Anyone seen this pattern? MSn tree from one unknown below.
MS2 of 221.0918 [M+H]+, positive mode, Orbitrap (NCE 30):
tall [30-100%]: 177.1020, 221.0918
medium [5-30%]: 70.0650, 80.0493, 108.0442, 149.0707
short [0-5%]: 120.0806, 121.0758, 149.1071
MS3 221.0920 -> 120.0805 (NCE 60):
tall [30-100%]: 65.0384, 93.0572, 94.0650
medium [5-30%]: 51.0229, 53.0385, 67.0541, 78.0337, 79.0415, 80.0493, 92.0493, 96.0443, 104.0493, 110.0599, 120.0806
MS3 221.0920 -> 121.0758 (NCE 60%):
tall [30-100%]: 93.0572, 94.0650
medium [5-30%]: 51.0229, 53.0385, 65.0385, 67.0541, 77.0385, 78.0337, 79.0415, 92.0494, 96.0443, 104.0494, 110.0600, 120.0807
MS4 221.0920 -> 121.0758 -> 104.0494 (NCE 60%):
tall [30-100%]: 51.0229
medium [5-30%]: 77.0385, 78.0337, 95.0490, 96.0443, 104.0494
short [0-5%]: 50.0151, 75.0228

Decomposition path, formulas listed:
C11H13N2O3+ -(C4H4O3)-> C7H9N2+ -(H3N)-> C7H6N+
Question: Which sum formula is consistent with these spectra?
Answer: C11H12N2O3
Question: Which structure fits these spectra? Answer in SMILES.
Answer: O=C(O)C1CCCN1C(=O)c1ccncc1
